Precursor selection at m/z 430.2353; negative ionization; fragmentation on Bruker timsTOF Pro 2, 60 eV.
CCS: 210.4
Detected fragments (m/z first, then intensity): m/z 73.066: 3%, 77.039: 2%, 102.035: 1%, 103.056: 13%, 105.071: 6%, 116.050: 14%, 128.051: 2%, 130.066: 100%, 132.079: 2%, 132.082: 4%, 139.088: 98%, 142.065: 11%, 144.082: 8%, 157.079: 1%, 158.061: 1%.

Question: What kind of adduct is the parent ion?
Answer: [M-H]-
Question: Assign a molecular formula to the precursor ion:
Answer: C23H32N3O5-
Question: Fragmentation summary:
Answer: 142.065 C10H8N-; 139.088 C7H11N2O-; 130.066 C9H8N-; 116.050 C8H6N-; 103.056 C8H7-
Question: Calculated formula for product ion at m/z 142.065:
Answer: C10H8N-
Question: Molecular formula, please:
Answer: C23H33N3O5
Question: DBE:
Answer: 9
Question: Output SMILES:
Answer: CC(C)(C)OC(=O)N1CCCCC1CNC(=O)C(=O)N1CCc2ccccc2C1CO
